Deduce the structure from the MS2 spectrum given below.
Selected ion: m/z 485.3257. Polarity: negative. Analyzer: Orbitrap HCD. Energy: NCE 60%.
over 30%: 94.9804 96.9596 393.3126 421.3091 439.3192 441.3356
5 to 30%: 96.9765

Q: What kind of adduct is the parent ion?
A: [M-H]-
Q: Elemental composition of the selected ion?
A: C30H45O5-
Q: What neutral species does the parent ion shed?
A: CO2 (carbon dioxide) to 441.3356; CH2O2 (formic acid (or H2O + CO)) to 439.3192
Q: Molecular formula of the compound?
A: C30H46O5
Q: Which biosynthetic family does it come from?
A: Terpenoids; Triterpenoids; Lupane triterpenoids
Q: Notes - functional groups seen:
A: carboxylic acid, alcohol, steroid-type tetracycle
Q: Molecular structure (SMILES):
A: C=C(C)C1CCC2(C(=O)O)CCC3(C(=O)O)C(CCC4C5(C)CCC(O)C(C)(C)C5CCC43C)C12
